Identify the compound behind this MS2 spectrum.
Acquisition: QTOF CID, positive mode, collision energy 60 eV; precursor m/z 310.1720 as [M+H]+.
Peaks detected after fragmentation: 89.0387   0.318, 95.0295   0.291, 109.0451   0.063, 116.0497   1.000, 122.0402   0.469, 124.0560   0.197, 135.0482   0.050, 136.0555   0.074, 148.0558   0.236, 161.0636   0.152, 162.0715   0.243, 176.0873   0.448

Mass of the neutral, [M+H]+ basis: 310.1720 - 1.0073 = 309.1647 Da
The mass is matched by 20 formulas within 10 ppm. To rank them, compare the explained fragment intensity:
C16H21F2N3O -1.8 ppm, 100%
C19H20FN3 +1.9 ppm, 100%
C18H25ClFN -4.0 ppm, 100%
Coverage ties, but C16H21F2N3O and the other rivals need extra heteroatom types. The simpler C19H20FN3 is right (+1.9 ppm; RDBE 11).
Annotated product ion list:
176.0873 C11H11FN+, loss of C8H10N2
162.0715 C10H9FN+, loss of C9H12N2
161.0636 C10H8FN+, loss of C9H13N2
148.0558 C9H7FN+, loss of C10H14N2
124.0560 C7H7FN+, loss of C12H14N2
122.0402 C7H5FN+, loss of C12H16N2
116.0497 C8H6N+, loss of C11H15FN2
95.0295 C6H4F+, loss of C13H17N3
89.0387 C7H5+, loss of C12H16FN3
Proposed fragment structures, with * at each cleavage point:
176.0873 *CC1CCN(c2ccc(F)cc2)C1
162.0715 *C1CCN(c2ccc(F)cc2)C1
148.0558 *CCN(C*)c1ccc(F)cc1
116.0497 *Cc1ccc(C#N)cc1
The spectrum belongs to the C19H20FN3 compound N#Cc1ccc(CNCC2CCN(c3ccc(F)cc3)C2)cc1.
